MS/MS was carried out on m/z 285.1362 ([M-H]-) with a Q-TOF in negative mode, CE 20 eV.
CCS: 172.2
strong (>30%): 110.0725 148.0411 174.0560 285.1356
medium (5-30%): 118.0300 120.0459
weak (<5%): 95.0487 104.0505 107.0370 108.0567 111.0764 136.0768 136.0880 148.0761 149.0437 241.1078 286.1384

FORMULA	C15H18N4O2
SMILES	Cc1cc(NC(=O)CN2CCOc3ccccc32)n(C)n1
